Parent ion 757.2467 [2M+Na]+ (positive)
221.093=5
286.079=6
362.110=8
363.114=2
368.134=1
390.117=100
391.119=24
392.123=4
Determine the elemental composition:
C18H17N5O4
Identify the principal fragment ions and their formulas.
390.117 C18H17N5NaO4+, 221.093 C11H13N2O3+
Proposed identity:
N-methyl-N-[(3-nitrophenyl)methyl]-3-(4-oxo-3,4-dihydro-1,2,3-benzotriazin-3-yl)propanamide
Suggested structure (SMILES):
C(CC(=O)N(C)Cc1cccc([N+](=O)[O-])c1)n1nnc2ccccc2c1=O
Instrument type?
Bruker timsTOF Pro 2
CE:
20/40/60 eV combined
Collision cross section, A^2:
251.7
